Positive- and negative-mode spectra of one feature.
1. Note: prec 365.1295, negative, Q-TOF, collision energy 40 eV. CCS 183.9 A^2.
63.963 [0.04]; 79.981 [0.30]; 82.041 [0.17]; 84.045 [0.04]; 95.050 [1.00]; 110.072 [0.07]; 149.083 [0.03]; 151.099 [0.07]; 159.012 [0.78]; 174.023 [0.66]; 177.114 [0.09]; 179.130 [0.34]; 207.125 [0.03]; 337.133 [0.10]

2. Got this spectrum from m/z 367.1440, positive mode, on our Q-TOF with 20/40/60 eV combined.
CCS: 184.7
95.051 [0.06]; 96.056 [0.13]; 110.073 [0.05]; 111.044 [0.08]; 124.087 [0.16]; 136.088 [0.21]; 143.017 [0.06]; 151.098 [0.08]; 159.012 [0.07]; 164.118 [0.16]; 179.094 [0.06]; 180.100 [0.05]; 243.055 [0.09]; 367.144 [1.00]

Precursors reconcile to 366.1368 from 365.1295 as [M-H]-, 366.1367 from 367.1440 as [M+H]+.
Candidate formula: C16H22N4O4S
Key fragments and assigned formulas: from the [M+H]+ precursor, 243.055 C8H11N4O3S+; 164.118 C9H14N3+; 136.088 C7H10N3+; 124.087 C6H10N3+; 96.056 C4H6N3+
Structure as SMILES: CCn1nccc1N1CCCC(NS(=O)(=O)c2cc(C)oc2C)C1=O
